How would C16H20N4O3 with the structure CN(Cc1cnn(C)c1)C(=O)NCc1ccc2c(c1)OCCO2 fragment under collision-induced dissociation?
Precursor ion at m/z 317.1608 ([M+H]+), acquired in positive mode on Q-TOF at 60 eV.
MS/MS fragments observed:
m/z 77.0390 999 C6H5+; 83.0604 427 C4H7N2+; 93.0332 122 C6H5O+; 95.0615 767 C5H7N2+; 105.0347 425 C7H5O+; 121.0637 165 C8H9O+; 122.0676 239; 123.0439 630 C7H7O2+; 123.0809 21 C8H11O+; 147.0678 114 C7H7N4+; 149.0607 729 C9H9O2+
CCS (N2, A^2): 173.2
